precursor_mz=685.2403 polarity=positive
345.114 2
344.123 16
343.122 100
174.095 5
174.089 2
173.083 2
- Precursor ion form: [2M+H]+
- What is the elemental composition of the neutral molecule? C17H18N4O2S
- Which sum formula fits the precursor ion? C34H37N8O4S2+
- Structure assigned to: 2,5-dimethyl-N-[3-(1-methyl-1H-1,2,4-triazol-3-yl)phenyl]benzene-1-sulfonamide
- Structure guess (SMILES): Cc1ccc(C)c(S(=O)(=O)Nc2cccc(-c3ncn(C)n3)c2)c1
- Instrument: Bruker timsTOF Pro 2
- Collision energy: 40 eV
